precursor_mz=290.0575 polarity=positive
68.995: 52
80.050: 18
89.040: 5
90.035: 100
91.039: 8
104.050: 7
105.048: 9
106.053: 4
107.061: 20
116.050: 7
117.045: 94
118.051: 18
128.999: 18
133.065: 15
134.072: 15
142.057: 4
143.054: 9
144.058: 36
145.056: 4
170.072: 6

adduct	[M+H]+
formula	C11H10F3N3OS
smiles	CC(SC(F)(F)F)C(=O)Nc1cccc2cn[nH]c12
instrument	Bruker timsTOF Pro 2
collision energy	60 eV
ccs	159.0
